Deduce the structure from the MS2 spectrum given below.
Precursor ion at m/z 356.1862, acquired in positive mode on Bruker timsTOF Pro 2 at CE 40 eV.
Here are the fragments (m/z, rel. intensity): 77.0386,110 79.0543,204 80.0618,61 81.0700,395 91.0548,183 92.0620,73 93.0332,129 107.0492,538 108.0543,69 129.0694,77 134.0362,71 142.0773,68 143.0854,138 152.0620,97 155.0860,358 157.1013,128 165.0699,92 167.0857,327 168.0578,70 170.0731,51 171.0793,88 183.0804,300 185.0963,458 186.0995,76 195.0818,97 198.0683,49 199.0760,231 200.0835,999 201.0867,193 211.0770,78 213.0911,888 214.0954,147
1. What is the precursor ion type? [M+H]+
2. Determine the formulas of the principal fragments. 213.0911 C14H13O2+; 200.0835 C13H12O2+; 185.0963 C13H13O+; 183.0804 C13H11O+; 167.0857 C13H11+; 155.0860 C12H11+; 107.0492 C7H7O+; 81.0700 C6H9+
3. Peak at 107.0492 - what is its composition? C7H7O+
4. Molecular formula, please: C21H25NO4
5. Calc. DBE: 10
6. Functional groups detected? amide; alcohol; benzene ring
7. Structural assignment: Cc1ccc(Oc2ccc(OCC(=O)NC3CCC(O)CC3)cc2)cc1
